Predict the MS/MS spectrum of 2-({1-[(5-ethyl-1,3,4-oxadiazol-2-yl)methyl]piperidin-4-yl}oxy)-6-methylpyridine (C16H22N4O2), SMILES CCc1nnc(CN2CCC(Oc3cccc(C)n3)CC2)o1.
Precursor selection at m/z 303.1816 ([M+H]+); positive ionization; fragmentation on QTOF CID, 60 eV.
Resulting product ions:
MAJOR (above 30% of base peak): 96.081 [C6H10N+]
MODERATE (5-30%): 68.050 [C4H6N+]; 69.070 [C5H9+]; 84.081 [C5H10N+]; 92.050 [C6H6N+]; 94.066 [C6H8N+]; 99.056 [C4H7N2O+]; 110.061 [C6H8NO+]; 139.086 [C7H11N2O+]; 140.083 [C6H10N3O+]
MINOR (below 5%): 81.058 [C5H7N+]; 112.064 [C5H8N2O+]
Ion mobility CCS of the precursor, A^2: 167.1
